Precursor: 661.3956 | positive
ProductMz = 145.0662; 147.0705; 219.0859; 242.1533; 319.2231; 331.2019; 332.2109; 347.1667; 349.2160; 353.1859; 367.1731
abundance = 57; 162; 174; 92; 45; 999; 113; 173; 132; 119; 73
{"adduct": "[2M+H]+", "formula": "C19H26N2O3", "fragments": "331.2019 C19H27N2O3+; 242.1533 C16H20NO+; 145.0662 C10H9O+", "name": "2-{[1-(2,3-dihydro-1H-indene-5-carbonyl)azepan-4-yl](methyl)amino}acetic acid", "smiles": "N(C)(CC(=O)O)C1CCCN(C(=O)c2ccc3c(c2)CCC3)CC1", "instrument": "Bruker timsTOF Pro 2", "collision_energy": "20/40/60 eV combined", "ccs": "244.6"}
